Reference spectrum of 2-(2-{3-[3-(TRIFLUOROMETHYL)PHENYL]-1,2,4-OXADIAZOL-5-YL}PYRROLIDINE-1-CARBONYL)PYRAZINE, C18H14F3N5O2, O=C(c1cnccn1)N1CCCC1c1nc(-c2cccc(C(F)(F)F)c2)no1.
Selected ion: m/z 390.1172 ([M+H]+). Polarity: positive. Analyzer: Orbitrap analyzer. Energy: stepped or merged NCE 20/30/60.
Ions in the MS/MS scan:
79.0286 3
97.0392 56
107.0237 3
125.0342 38
176.0819 100
390.1194 10
